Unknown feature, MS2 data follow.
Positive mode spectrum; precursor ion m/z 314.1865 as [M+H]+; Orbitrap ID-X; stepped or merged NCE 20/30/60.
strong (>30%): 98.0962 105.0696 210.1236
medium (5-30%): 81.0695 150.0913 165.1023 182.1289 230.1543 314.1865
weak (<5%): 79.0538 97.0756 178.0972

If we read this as [M+H]+, the neutral should be 314.1865 - 1.0073 = 313.1792 Da.
13 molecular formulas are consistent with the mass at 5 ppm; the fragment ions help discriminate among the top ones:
C18H23N3O2 +0.6 ppm, 94%
C15H24FN3O3 -3.0 ppm, 91%
C13H24ClN7 +3.4 ppm, 73%
Formula C18H23N3O2 matches the most product ion signal (+0.6 ppm, 9 rings plus double bonds).
Given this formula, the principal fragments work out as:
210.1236 C10H16N3O2+, loss of C8H8
182.1289 C9H16N3O+, loss of C9H8O
165.1023 C9H13N2O+, loss of C9H11NO
105.0696 C8H9+, loss of C10H15N3O2
98.0962 C6H12N+, loss of C12H12N2O2
Assign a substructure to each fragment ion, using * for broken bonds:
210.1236 *C(=O)NC1(c2nc(C)no2)CCCCC1
182.1289 *NC1(c2nc(C)no2)CCCCC1
165.1023 *C1(c2nc(C)no2)CCCCC1
105.0696 *Cc1ccccc1C
All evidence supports C18H23N3O2 with the connectivity c1ccc(CC(=O)NC2(c3nc(C)no3)CCCCC2)c(C)c1.
